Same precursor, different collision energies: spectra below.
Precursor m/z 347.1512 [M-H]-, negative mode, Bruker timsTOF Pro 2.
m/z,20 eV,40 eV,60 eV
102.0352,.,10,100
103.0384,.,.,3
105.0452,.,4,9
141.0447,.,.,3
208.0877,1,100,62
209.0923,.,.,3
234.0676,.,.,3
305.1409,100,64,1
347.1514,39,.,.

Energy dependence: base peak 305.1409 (C18H17N4O-) at low CE -> 102.0352 (C7H4N-) at high CE.
What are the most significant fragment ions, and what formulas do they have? 305.1409 C18H17N4O-, 208.0877 C13H10N3-, 102.0352 C7H4N-. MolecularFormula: C20H20N4O2. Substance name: 1-acetyl-N-[4-(1H-indazol-1-yl)phenyl]pyrrolidine-2-carboxamide. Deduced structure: CC(=O)N1CCCC1C(=O)Nc1ccc(-n2ncc3ccccc32)cc1.
